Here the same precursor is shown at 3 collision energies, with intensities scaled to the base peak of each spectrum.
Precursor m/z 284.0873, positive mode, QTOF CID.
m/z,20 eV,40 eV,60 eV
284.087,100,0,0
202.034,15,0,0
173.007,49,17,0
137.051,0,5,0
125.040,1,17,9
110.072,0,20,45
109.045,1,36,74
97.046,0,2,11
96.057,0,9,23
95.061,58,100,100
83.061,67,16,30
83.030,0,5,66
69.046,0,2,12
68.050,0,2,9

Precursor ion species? [M+H]+
What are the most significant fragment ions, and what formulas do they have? 202.034 C8H9FNO2S+; 173.007 C7H6FO2S+; 110.072 C5H8N3+; 109.045 C7H6F+; 97.046 C6H6F+; 83.061 C4H7N2+; 69.046 C3H5N2+
Empirical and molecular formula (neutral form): C12H14FN3O2S
Give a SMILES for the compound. Fc1cc(C)ccc1S(=O)(=O)NCc1cnn(C)c1
